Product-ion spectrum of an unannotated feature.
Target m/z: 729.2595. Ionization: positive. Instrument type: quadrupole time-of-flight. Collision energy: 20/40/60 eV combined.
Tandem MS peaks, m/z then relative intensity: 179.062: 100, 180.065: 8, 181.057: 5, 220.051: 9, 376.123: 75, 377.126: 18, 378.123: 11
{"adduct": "[2M+Na]+", "formula": "C15H23N5OS2", "smiles": "CCC(CC)c1nnc(NC(=O)N(CC)CCc2nccs2)s1"}
